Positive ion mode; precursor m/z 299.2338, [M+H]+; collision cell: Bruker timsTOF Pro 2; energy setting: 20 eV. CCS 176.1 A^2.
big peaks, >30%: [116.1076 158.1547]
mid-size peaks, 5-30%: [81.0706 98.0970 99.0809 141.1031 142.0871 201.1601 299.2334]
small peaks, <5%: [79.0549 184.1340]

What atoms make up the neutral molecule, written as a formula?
C16H30N2O3
Resolved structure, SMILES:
CC(C)OC1CCC(NC(=O)NC2(CCO)CCC2)CC1
Proposed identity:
3-[1-(2-hydroxyethyl)cyclobutyl]-1-[4-(propan-2-yloxy)cyclohexyl]urea
